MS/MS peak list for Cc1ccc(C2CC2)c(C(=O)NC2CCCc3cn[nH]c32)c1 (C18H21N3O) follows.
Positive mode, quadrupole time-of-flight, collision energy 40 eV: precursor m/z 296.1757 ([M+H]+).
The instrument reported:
[176.1072, 25]
[159.0807, 33]
[158.0968, 15]
[148.0759, 6]
[131.0858, 60]
[129.0701, 6]
[121.0763, 100]
[116.0623, 10]
[115.0546, 5]
[105.0703, 20]
[94.0656, 17]
[91.0546, 18]
